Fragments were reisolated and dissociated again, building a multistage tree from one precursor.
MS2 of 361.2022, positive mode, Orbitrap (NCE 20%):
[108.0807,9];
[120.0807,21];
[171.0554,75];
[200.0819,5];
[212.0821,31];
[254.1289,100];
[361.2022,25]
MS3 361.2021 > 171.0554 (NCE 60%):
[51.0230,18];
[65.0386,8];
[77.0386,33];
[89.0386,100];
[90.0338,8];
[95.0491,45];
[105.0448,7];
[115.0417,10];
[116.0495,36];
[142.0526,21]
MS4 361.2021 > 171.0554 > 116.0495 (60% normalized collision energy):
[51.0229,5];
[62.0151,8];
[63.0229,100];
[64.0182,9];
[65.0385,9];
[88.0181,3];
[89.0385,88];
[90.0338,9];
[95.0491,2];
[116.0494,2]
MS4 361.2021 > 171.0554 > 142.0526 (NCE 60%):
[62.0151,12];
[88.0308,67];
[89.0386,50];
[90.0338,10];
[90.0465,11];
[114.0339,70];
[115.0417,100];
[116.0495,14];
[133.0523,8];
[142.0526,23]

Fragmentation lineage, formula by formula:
C22H25N4O+ -(C12H18N2)-> C10H7N2O+ -(C2HNO)-> C8H6N+
C22H25N4O+ -(C12H18N2)-> C10H7N2O+ -(CHO)-> C9H6N2+
- Which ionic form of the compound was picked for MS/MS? [M+H]+
- Molecular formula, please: C22H24N4O
- SMILES: CN(c1ccccc1)C1CCN(C(=O)c2ccnn2-c2ccccc2)CC1
